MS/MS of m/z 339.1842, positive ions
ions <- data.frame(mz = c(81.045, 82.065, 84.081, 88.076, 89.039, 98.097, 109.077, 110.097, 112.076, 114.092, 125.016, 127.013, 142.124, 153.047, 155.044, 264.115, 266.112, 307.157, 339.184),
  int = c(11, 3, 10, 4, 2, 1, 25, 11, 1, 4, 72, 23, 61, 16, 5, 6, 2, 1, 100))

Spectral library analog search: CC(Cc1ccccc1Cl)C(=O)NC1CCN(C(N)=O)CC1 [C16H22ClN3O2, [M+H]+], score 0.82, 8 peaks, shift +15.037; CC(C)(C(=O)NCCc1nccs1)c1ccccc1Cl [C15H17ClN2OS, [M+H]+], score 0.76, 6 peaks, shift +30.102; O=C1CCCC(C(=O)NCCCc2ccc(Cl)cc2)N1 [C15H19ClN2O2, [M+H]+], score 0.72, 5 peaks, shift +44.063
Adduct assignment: [M+H]+
Determine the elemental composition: C18H27ClN2O2
Peak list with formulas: 153.047 C9H10Cl+, 142.124 C8H16NO+, 125.016 C7H6Cl+, 110.097 C7H12N+, 109.077 C6H9N2+
Seeing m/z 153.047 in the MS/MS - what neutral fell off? C9H18N2O2
Informative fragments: 125.016 = chlorobenzyl, 84.081 = tetrahydropyridinium (piperidine type)
Calc. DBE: 6
Inferred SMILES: COCCN1CCCC(NC(=O)C(C)(C)c2ccccc2Cl)C1
Instrument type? Bruker timsTOF Pro 2
CE: 20/40/60 eV combined
CCS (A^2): 183.9
